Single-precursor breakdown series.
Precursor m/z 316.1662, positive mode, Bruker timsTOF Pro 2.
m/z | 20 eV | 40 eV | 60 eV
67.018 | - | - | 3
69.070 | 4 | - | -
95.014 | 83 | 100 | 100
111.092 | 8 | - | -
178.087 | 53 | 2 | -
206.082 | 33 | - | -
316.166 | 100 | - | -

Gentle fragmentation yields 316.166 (C17H22N3O3+) as the main ion, while stronger fragmentation makes 95.014 (C5H3O2+) the main ion.
What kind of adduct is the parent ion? [M+H]+. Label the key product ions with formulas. 178.087 C10H12NO2+; 95.014 C5H3O2+. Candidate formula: C17H21N3O3. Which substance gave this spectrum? 4-[3-(1-cyclopropylethyl)-1,2,4-oxadiazol-5-yl]-1-(furan-3-carbonyl)piperidine. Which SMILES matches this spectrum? CC(c1noc(C2CCN(C(=O)c3ccoc3)CC2)n1)C1CC1.
